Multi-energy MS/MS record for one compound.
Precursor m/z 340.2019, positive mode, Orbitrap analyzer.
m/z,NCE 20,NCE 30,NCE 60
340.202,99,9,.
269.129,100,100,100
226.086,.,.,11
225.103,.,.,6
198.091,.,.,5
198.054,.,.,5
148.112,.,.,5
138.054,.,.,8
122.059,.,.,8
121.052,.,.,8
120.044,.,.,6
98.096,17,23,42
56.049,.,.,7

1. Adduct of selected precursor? [M+H]+
2. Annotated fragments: 269.129 C16H17N2O2+, 226.086 C14H12NO2+, 98.096 C6H12N+
3. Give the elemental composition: C20H25N3O2
4. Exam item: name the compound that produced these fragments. N-(4-ETHYLPHENYL)-6-OXO-1-[2-(PYRROLIDIN-1-YL)ETHYL]-1,6-DIHYDROPYRIDINE-3-CARBOXAMIDE
5. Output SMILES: c1cc(CC)ccc1NC(=O)c1ccc(=O)n(CCN2CCCC2)c1
